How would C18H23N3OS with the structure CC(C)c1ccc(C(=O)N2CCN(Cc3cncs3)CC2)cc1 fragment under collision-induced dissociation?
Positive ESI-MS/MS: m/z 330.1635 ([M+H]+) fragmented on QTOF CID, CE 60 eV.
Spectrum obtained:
77.0390 7
79.0549 3
91.0546 100
93.0707 3
98.0062 8
103.0546 11
104.0625 16
115.0548 5
117.0704 15
119.0858 17
132.0572 8
147.0807 40
CCS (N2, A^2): 189.3
